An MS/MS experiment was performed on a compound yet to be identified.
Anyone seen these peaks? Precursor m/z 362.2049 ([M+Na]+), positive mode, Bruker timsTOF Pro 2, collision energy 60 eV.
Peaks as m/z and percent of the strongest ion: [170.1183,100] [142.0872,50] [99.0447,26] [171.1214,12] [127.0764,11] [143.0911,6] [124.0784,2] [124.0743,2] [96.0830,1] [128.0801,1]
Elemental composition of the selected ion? C17H29N3NaO4+
Fragment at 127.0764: C7H11O2+
Formula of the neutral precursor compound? C17H29N3O4
Structural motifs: ester, amide, imide, tertiary amine, urea, piperidine
Can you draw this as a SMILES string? C1CCC(C(=O)OCC)CN1CC(=O)NC(=O)NC1CCCCC1
